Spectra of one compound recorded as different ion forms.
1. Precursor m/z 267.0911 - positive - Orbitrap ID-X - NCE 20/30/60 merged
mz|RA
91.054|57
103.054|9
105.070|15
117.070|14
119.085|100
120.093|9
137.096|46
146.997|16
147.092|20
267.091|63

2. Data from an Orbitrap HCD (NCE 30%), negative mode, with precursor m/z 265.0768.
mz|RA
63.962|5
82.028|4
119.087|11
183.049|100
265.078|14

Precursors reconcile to 266.0838 from 267.0911 as [M+H]+; 266.0841 from 265.0768 as [M-H]-.
Q: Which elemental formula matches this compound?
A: C11H14N4O2S
Q: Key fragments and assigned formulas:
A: from the [M-H]- precursor, 183.049 C9H11O2S-, 119.087 C9H11-, 82.028 C2H2N4-, 63.962 O2S-
Q: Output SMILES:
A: Cc1cc(C)cc(C)c1S(=O)(=O)Nc1ncn[nH]1
